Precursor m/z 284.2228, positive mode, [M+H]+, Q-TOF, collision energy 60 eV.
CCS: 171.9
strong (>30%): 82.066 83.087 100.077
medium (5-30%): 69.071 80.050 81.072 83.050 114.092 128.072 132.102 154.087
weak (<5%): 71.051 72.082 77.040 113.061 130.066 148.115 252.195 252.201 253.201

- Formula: C16H29NO3
- Predicted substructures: amide, alcohol, methoxy, pyrrolidine
- Elucidated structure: CC1(C)CC(C)CC(C(=O)N2CC(O)CC2COC)C1
